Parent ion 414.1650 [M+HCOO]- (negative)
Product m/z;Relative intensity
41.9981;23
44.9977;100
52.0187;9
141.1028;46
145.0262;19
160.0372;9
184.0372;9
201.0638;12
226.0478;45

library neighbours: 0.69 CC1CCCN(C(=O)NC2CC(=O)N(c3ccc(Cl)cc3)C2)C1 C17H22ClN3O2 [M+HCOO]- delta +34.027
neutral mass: 369.1664
candidate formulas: C18H22F3N3O2 (+1.0 ppm), C21H21F2N3O (+4.1 ppm), C10H21F2N9O4 (-4.5 ppm); 35 CHNOPSFCl formulas within 5 ppm
formula: C18H22F3N3O2
fragments: 201.0638 C9H8F3N2-, 141.1028 C7H13N2O-, 41.9981 CNO-
smiles: O=C(CCC1CCNC1)NC1CC(=O)N(c2cccc(C(F)(F)F)c2)C1
instrument: Orbitrap ID-X
collision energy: 60% (normalized)
